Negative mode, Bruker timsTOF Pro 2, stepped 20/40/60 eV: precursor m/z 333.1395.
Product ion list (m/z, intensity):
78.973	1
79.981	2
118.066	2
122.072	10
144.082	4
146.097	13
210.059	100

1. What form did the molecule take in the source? [M-H]-
2. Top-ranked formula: C16H22N4O2S
3. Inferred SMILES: C(C)(C)(NS(=O)(=O)c1ccc2c(c1)CCCC2)c1n[nH]c(C)n1
